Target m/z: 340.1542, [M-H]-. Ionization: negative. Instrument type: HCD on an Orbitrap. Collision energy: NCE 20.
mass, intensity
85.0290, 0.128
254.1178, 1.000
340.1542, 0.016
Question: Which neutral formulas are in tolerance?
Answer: C13H20FN7O3 (+0.9 ppm), C11H22F3N7S (+1.5 ppm), C10H21F2N7O4 (-2.4 ppm), C20H23NO4 (-3.6 ppm); 22 CHNOPSFCl formulas within 5 ppm
Question: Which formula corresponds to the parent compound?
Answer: C20H23NO4
Question: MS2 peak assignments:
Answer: 254.1178 C16H16NO2-; 85.0290 C4H5O2-
Question: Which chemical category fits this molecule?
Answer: Phenoxyacetic acid derivatives
Question: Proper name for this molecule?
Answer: Efaproxiral
Question: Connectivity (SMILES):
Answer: Cc1cc(C)cc(NC(=O)Cc2ccc(OC(C)(C)C(=O)O)cc2)c1
